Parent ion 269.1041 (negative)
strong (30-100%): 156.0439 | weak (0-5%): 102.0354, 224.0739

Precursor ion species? [M-H]-. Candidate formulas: C14H22OS2 (+0.6 ppm), C14H14N4O2 (-1.1 ppm), C14H19FO2S (+8.9 ppm); 23 CHNOPSFCl formulas within 10 ppm. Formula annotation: C14H14N4O2. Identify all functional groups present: benzene ring; pyrazole. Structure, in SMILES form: n1[nH]c2ccccc2c1-c1noc(C2CCOCC2)n1. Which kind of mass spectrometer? Bruker timsTOF Pro 2. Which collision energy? 40 eV. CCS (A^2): 166.2.
